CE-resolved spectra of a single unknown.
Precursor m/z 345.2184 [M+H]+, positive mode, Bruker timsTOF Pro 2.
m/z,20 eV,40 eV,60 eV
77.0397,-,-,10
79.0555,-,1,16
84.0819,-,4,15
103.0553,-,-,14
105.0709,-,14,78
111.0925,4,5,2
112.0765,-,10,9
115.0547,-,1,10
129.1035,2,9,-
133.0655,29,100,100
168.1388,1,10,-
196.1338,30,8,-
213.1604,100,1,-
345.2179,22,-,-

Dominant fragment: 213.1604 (C11H21N2O2+) at low energy, 133.0655 (C9H9O+) at high energy.
Formula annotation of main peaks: 213.1604 C11H21N2O2+; 196.1338 C11H18NO2+; 133.0655 C9H9O+; 105.0709 C8H9+; 103.0553 C8H7+; 84.0819 C5H10N+; 79.0555 C6H7+. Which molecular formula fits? C20H28N2O3. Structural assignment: CC(C)(C)C(=O)N1CCCC(C(=O)NC2CCc3c(O)cccc32)C1. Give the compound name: 1-(2,2-dimethylpropanoyl)-N-(4-hydroxy-2,3-dihydro-1H-inden-1-yl)piperidine-3-carboxamide.
